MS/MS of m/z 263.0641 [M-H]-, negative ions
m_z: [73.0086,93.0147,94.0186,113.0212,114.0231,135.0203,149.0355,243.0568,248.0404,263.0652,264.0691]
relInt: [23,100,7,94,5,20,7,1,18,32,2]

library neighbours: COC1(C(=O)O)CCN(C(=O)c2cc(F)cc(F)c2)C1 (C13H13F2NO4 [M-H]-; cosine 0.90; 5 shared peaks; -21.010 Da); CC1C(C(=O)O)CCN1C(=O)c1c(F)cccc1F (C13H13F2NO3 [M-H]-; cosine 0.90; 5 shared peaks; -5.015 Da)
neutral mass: 264.0710
formula: C13H10F2N2O2
fragments: 248.0404 C12H6F2N2O2-, 135.0203 C6H3N2O2-, 113.0212 C6H3F2-, 93.0147 C6H2F-, 73.0086 C6H-
smiles: COc1ccc(NC(=O)c2ccc(F)cc2F)cn1
name: 2,4-difluoro-N-(6-methoxypyridin-3-yl)benzamide
instrument: Bruker timsTOF Pro 2
collision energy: stepped 20/40/60 eV
ccs: 156.7
